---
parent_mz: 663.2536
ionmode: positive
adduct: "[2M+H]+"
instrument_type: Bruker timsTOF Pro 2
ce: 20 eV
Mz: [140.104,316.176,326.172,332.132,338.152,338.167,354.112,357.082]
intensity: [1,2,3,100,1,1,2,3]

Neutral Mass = 331.1242
Formula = C18H21NO3S
Precursor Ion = C36H43N2O6S2+
Fragments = 332.132 C18H22NO3S+
